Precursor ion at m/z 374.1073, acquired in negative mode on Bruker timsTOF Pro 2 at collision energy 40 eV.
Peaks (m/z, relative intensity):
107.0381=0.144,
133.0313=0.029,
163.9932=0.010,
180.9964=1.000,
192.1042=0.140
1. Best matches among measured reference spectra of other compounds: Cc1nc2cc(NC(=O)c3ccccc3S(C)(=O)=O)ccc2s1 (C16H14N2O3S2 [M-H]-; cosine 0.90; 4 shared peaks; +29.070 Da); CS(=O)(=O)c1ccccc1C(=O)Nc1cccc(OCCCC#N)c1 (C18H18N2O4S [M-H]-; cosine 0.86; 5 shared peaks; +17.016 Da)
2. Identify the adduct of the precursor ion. [M-H]-
3. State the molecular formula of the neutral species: C19H21NO5S
4. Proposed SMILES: CS(=O)(=O)c1ccccc1C(=O)Nc1cccc(OCC2CCCO2)c1
